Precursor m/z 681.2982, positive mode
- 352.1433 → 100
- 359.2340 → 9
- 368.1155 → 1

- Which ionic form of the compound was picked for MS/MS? [2M+Na]+
- Formula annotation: C18H20FN3O2
- Fragment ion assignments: 352.1433 C18H20FN3NaO2+
- MS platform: Bruker timsTOF Pro 2
- CE: 40 eV
- Collision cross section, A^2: 260.8
